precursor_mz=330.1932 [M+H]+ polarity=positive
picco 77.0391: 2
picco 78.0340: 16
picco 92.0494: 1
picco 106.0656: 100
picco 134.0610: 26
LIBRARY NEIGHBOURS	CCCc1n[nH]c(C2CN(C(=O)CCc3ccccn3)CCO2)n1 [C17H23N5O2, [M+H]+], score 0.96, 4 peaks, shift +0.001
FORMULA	C17H23N5O2
SMILES	CCn1c(C2CCN(C(=O)CCc3ccccn3)CC2)n[nH]c1=O
INSTRUMENT	Bruker timsTOF Pro 2
COLLISION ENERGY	60 eV
CCS	182.2
